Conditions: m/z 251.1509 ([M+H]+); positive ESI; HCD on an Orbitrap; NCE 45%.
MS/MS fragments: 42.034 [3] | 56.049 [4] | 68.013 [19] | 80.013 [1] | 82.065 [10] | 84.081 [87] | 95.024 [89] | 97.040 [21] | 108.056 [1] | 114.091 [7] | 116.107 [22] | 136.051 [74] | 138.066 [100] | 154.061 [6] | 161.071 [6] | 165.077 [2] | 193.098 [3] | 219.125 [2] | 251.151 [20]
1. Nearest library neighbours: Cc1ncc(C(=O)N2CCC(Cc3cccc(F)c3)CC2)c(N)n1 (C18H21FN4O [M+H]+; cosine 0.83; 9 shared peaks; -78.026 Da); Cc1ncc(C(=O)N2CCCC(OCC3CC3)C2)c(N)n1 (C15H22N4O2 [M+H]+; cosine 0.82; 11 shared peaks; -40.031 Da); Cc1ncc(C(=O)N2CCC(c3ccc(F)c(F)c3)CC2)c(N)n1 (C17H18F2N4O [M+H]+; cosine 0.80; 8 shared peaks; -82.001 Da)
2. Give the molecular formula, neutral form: C12H18N4O2
3. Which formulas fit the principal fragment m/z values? 138.066 C6H8N3O+; 136.051 C6H6N3O+; 84.081 C5H10N+
4. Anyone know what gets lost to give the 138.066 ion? C6H11NO
5. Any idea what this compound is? 5-(3-methoxypiperidine-1-carbonyl)-2-methylpyrimidin-4-amine
6. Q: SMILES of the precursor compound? COC1CCCN(C(=O)c2cnc(C)nc2N)C1
